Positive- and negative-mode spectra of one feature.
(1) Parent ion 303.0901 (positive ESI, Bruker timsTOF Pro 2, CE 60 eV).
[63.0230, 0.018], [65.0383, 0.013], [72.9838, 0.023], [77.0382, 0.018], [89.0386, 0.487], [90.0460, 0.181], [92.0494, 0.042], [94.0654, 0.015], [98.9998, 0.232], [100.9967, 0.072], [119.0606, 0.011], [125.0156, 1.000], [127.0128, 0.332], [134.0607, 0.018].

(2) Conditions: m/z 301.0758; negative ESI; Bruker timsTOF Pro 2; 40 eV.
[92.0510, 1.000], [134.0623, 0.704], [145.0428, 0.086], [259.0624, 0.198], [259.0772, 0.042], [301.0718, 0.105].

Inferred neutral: 302.0828 from 303.0901 as [M+H]+; 302.0831 from 301.0758 as [M-H]-
What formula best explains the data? C16H15ClN2O2
Note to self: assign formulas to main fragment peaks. from the [M-H]- precursor, 259.0624 C14H12ClN2O-; 92.0510 C6H6N-
Proposed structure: CC(=O)Nc1cccc(C(=O)NCc2cccc(Cl)c2)c1
